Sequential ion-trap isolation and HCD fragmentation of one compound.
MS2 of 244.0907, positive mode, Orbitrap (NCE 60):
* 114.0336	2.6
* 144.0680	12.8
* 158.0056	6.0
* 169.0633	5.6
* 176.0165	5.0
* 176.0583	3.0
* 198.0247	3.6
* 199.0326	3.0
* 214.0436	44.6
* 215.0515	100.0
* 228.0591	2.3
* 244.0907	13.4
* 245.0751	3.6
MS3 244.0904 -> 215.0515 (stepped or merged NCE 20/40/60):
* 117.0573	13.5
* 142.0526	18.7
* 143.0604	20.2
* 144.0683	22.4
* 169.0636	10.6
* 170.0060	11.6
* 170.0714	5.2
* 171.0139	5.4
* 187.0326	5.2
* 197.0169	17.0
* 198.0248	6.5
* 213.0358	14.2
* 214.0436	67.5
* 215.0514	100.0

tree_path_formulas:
C13H14N3S+ -(C2H5)-> C11H9N3S+
{"adduct": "[M+H]+", "formula": "C13H13N3S", "class": "Organoheterocyclic compounds > Quinolines and derivatives > Aminoquinolines and derivatives", "smiles": "CCCc1nc2c(N)nc3ccccc3c2s1"}
